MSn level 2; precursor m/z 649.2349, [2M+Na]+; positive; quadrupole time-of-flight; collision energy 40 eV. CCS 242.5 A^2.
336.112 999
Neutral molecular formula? C17H16FN3O2
Parent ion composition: C34H32F2N6NaO4+
Write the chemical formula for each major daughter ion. 336.112 C17H16FN3NaO2+
